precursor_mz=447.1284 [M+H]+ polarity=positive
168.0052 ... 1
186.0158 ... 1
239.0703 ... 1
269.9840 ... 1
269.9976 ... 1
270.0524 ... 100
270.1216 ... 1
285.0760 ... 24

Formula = C22H22O10
Class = Phenylpropanoids and polyketides > Flavonoids
Name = Oroxylin 7-O-glucoside
Smiles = O(C)c1c(OC2OC(CO)C(O)C(O)C2O)cc2oc(-c3ccccc3)cc(=O)c2c1O
Instrument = Orbitrap ID-X
Collision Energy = 60% (normalized)
